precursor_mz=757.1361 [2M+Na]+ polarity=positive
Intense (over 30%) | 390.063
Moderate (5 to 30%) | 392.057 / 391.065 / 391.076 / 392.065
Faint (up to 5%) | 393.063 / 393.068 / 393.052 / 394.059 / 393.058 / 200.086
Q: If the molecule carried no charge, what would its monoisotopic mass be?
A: 367.0724
Q: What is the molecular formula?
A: C19H14ClN3O3
Q: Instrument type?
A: Bruker timsTOF Pro 2
Q: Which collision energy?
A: 20 eV
Q: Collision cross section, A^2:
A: 252.9
